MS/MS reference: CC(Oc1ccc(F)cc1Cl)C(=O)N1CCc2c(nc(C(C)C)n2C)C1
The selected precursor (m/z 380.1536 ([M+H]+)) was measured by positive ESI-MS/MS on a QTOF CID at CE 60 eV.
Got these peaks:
**high [30-100%]** 151.1235 178.1345
**mid [5-30%]** 109.0765 147.0924 149.1078 162.1030 163.1136 206.1292
**low [0-5%]** 135.0919 137.1078 148.0915
Collision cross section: 179.4
